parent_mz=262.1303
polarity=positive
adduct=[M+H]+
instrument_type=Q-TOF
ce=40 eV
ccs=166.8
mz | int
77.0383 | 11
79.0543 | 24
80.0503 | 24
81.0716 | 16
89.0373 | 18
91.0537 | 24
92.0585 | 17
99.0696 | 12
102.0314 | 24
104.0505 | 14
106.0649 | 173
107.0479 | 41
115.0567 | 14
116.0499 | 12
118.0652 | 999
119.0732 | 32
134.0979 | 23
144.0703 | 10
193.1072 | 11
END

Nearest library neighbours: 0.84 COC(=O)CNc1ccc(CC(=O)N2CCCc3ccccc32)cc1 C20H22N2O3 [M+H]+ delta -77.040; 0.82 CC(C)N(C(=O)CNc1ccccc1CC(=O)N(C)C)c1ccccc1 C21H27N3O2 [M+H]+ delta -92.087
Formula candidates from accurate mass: C12H15N5O2 (+1.7 ppm), C9H16FN5O3 (-2.7 ppm), C7H16ClN9 (+5.0 ppm), C11H19NO6 (+6.8 ppm); 11 CHNOPSFCl formulas within 10 ppm
State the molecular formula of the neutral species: C12H15N5O2
Composition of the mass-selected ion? C12H16N5O2+
Identify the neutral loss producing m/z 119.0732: C4H7N4O2
Which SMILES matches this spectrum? CCOCC(=O)Nc1ccc(Cc2nnn[nH]2)cc1
What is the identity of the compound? 2-ethoxy-N-{4-[(1H-1,2,3,4-tetrazol-5-yl)methyl]phenyl}acetamide
